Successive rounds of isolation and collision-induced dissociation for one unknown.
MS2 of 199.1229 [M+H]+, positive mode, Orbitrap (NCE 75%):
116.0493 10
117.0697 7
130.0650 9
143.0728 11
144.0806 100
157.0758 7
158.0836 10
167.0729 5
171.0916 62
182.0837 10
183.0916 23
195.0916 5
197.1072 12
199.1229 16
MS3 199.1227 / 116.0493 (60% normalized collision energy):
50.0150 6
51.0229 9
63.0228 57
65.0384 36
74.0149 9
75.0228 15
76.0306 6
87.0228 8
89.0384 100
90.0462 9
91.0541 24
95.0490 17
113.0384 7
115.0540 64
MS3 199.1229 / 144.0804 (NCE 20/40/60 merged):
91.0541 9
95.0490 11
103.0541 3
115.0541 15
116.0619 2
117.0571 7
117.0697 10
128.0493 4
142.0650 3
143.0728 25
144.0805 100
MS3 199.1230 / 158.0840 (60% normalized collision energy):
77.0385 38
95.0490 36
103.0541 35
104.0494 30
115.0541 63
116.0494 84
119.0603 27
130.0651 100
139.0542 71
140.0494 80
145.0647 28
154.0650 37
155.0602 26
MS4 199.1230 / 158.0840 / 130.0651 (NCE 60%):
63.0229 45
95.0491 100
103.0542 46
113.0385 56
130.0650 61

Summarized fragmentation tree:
C13H15N2+, minus C3H5N gives C10H10N+
C13H15N2+, minus C3H5 gives C10H10N2+, minus CH2N gives C9H8N+
Predicted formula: C13H14N2. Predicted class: Quinolines and derivatives / Benzoquinolines. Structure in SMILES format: n1c2c(c(N)c3ccccc13)CCCC2. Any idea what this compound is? Tacrine.
